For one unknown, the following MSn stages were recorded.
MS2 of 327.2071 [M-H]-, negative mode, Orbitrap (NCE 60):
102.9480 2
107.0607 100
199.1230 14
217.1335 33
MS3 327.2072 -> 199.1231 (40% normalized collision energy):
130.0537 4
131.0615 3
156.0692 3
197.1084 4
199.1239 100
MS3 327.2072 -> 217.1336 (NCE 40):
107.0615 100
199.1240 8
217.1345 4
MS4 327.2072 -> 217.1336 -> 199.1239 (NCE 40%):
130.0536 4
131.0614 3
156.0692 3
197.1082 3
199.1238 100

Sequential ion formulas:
C20H27N2O2- -(C7H12O2)-> C13H15N2-
C20H27N2O2- -(C7H10O)-> C13H17N2O- -(H2O)-> C13H15N2-
Empirical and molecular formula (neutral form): C20H28N2O2
Compound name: N-{2-[(cyclohexylcarbonyl)amino]phenyl}cyclohexanecarboxamide
What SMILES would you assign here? C1CCCCC1C(=O)Nc1ccccc1NC(=O)C1CCCCC1
